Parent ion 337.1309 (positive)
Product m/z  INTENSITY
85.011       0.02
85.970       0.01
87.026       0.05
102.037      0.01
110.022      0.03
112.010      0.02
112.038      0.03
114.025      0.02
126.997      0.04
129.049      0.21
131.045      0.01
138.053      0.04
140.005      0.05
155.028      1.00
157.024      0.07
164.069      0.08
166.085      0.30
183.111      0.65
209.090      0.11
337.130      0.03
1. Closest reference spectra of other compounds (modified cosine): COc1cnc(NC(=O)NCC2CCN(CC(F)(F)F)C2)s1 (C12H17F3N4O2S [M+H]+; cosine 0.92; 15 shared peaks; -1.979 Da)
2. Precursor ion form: [M+H]+
3. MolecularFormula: C13H19F3N4OS
4. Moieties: tertiary amine; urea; pyrrolidine; thiazole; trifluoromethyl
5. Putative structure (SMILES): c1(CC)cnc(NC(=O)NCC2CCN(CC(F)(F)F)C2)s1
6. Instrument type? Bruker timsTOF Pro 2
7. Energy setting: stepped 20/40/60 eV
8. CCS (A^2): 172.3
